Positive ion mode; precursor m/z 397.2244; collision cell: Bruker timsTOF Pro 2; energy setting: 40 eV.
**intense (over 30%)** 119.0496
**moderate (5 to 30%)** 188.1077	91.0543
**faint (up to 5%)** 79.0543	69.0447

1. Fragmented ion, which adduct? [M+H]+
2. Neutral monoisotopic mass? 396.2161
3. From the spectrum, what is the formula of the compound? C22H28N4O3
4. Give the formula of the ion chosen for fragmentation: C22H29N4O3+
5. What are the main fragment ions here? 188.1077 C12H14NO+, 119.0496 C8H7O+, 91.0543 C7H7+
6. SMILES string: c1cnn(CC2CC(O)C(NC(=O)C3CCCN3C(=O)c3cccc(C)c3)C2)c1
